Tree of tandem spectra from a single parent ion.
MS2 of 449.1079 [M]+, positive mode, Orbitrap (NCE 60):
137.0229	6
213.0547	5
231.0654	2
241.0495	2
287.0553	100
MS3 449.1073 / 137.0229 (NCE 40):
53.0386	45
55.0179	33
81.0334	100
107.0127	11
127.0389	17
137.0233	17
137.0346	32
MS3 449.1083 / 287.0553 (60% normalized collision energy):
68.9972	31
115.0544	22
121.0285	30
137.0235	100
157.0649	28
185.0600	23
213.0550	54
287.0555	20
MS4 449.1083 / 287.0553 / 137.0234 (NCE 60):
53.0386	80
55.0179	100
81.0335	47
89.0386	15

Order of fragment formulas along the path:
C21H21O11+, minus C6H10O5 gives C15H11O6+
Formula: C21H21O11+
Class: Flavonoid glycosides
Np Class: Shikimates and Phenylpropanoids > Flavonoids
Smiles: OCC1OC(Oc2cc3c(O)cc(O)cc3[o+]c2-c2ccc(O)c(O)c2)C(O)C(O)C1O
